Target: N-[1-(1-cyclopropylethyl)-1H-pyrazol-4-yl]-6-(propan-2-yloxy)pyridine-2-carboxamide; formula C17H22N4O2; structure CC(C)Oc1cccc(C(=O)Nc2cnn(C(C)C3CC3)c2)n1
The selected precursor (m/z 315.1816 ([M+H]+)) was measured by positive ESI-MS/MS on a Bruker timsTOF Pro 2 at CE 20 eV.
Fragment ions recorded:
abundant (above 30% of base peak): [205.0728 247.1198]
less abundant (5-30%): [187.0622 273.1352 315.1824]
low abundance (below 5%): [69.0707 122.0244]
Collision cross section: 185.6
